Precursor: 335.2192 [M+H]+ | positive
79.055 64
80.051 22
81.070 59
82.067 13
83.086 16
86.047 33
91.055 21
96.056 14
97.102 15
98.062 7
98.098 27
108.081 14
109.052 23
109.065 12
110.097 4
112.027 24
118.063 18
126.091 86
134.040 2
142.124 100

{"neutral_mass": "334.2117", "candidate_formulas": "C18H29F3O2 (-0.1 ppm), C16H26N6O2 (+0.6 ppm), C20H30O4 (-7.4 ppm); 20 CHNOPSFCl formulas within 10 ppm", "formula": "C16H26N6O2", "fragments": "142.124 C8H16NO+; 126.091 C7H12NO+; 86.047 CH4N5+; 81.070 C6H9+; 79.055 C6H7+", "groups": "amide", "smiles": "O=C(CC1CCCCC1)NC1CCC(C(=O)Nc2nnn[nH]2)CC1", "instrument": "Bruker timsTOF Pro 2", "collision_energy": "60 eV", "ccs": "192.3"}
